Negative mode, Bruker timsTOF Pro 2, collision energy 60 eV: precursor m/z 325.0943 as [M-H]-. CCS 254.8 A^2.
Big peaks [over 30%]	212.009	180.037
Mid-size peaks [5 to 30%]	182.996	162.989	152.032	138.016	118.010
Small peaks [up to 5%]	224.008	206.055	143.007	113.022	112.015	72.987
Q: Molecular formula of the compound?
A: C14H16F2N4OS
Q: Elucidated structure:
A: CN(C)C(=O)CCCSc1n[nH]c(-c2cc(F)cc(F)c2)n1
